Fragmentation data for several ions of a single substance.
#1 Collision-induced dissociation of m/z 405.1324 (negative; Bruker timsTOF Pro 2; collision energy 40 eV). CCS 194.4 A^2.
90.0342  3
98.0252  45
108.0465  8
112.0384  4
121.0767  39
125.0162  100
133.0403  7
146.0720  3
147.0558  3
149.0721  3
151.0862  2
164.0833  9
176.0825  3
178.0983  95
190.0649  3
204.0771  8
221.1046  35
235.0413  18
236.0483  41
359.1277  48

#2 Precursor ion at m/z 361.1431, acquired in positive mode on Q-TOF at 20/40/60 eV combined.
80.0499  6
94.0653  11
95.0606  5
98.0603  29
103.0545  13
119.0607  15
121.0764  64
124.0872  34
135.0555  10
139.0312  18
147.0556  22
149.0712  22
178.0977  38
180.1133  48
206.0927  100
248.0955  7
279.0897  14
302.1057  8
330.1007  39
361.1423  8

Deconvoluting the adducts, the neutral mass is 360.1342 from 405.1324 as [M+HCOO]-, 360.1358 from 361.1431 as [M+H]+.
formula	C18H21ClN4O2
fragments	from the [M+HCOO]- precursor, 359.1277 C18H20ClN4O2-; 236.0483 C12H11ClNO2-; 178.0983 C9H12N3O-; 125.0162 C7H6Cl-; 98.0252 C4H4NO2-
smiles	CN1C(=O)CC(C(=O)NCCc2cccc(Cl)c2)C1c1cnn(C)c1
